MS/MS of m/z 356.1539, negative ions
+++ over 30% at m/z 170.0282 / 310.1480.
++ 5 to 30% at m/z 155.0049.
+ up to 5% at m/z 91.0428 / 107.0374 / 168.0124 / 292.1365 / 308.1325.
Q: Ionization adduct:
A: [M+HCOO]-
Q: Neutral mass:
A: 311.1555
Q: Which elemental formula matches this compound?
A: C16H25NO3S
Q: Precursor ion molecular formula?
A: C17H26NO5S-
Q: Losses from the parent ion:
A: CH2O2 (formic acid from the adduct) to 310.1480
Q: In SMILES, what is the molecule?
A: CS(=O)(=O)c1ccc(NCCCC2CCCCC2O)cc1
Q: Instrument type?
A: Bruker timsTOF Pro 2
Q: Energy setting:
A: stepped 20/40/60 eV
Q: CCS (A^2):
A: 191.7
